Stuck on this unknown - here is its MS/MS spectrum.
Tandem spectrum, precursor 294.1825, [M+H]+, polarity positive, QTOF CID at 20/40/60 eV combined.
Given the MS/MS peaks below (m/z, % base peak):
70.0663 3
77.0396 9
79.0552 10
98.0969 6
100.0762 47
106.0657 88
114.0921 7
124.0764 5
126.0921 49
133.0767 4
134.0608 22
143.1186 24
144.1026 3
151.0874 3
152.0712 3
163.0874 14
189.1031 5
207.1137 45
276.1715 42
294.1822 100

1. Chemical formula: C15H23N3O3
2. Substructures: amide, alcohol, tertiary amine, pyridine, morpholine
3. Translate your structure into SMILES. CCc1ccnc(C(=O)NCC(O)CN2CCOCC2)c1
